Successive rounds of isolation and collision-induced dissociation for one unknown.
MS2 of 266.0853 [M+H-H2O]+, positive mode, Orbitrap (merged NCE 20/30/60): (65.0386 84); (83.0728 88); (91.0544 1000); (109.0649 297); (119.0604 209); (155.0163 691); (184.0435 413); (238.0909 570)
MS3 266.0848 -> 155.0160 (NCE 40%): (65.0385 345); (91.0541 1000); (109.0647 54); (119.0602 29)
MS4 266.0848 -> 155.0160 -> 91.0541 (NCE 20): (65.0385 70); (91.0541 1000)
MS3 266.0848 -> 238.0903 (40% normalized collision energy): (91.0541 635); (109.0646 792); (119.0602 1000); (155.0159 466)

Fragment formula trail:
C13H16NO3S+ -(C6H9NO)-> C7H7O2S+ -(O2S)-> C7H7+
C13H16NO3S+ -(CO)-> C12H16NO2S+
Question: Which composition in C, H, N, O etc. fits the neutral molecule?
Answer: C13H17NO4S
Question: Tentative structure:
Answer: Cc1ccc(S(=O)(=O)N2CCCC(C(=O)O)C2)cc1
